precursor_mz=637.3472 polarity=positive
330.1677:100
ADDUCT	[2M+Na]+
NEUTRAL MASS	307.1784
FORMULA	C17H25NO4
FRAGMENTS	330.1677 C17H25NNaO4+
RDBE	6
INSTRUMENT	Bruker timsTOF Pro 2
COLLISION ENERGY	40 eV
CCS	247.2
